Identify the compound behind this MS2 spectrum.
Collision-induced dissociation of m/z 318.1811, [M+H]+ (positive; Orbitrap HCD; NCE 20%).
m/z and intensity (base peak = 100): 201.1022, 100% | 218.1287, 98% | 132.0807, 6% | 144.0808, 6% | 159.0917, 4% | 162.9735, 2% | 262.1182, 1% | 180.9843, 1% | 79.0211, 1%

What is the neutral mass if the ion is [M+H]+? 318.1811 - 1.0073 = 317.1738 Da.
13 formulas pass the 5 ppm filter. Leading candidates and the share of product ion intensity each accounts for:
C17H23N3O3 -0.4 ppm, 98%
C8H25FN7O3P -0.7 ppm, 98%
C11H24N7O2P +2.9 ppm, 94%
C10H20FN9O2 +4.5 ppm, 93%
Parsimony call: C17H23N3O3 (-0.4 ppm, RDBE 8) beats C8H25FN7O3P, which covers the fragments equally but needs more heteroatom kinds.
Key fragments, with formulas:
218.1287 C12H16N3O+, loss of a Boc group, as isobutene + CO2 (C5H8O2)
201.1022 C12H13N2O+, loss of C5H11NO2
159.0917 C10H11N2+, loss of C7H13NO3; tryptophan immonium
144.0808 C10H10N+, loss of C7H14N2O3
132.0807 C9H10N+, loss of C8H14N2O3
Structural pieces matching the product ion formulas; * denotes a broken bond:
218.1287 *NC(Cc1c[nH]c2ccccc12)C(=O)NC
201.1022 *C(Cc1c[nH]c2ccccc12)C(=O)NC
159.0917 *NC(*)Cc1c[nH]c2ccccc12
144.0808 *C(*)Cc1c[nH]c2ccccc12
Everything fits CNC(=O)C(Cc1c[nH]c2ccccc12)NC(=O)OC(C)(C)C, a C17H23N3O3 molecule.
